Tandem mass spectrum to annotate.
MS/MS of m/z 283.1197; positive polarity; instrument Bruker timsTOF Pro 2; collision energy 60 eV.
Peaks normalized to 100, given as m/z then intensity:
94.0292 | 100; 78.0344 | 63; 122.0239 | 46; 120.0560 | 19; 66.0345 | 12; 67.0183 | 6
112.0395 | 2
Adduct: [M+H]+
Precursor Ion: C15H15N4O2+
Fragments: 120.0560 C6H6N3+; 94.0292 C5H4NO+; 78.0344 C5H4N+; 66.0345 C4H4N+
Formula: C15H14N4O2
Smiles: CC(C)Oc1ncccc1-c1nc(-c2ccccn2)no1
